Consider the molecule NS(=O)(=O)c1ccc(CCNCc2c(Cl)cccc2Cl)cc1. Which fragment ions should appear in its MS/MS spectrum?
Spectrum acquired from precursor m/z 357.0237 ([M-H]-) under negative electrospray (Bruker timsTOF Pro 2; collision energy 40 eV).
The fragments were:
{"mz": [169.0209, 78.9730, 182.0267, 357.0218, 154.0097, 63.9627],
 "rel": [100, 18, 17, 13, 7, 3]}
CCS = 171.7
